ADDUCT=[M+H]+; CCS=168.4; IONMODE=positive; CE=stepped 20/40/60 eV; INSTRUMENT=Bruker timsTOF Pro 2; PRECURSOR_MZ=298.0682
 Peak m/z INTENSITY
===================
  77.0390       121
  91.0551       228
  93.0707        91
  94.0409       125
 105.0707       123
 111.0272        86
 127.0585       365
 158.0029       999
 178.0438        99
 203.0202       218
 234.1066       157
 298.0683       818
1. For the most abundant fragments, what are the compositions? 203.0202 C8H11O2S2+; 158.0029 C4H4N3O2S+; 127.0585 C7H11S+; 94.0409 C4H4N3+
2. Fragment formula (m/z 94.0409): C4H4N3+
3. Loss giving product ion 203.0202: C4H5N3
4. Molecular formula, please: C12H15N3O2S2
5. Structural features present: aniline nitrogen; sulfonamide; thiophene; pyrimidine
6. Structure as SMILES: CC(C)(C)c1ccc(S(=O)(=O)Nc2ncccn2)s1
7. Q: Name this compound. 5-tert-butyl-N-(pyrimidin-2-yl)thiophene-2-sulfonamide
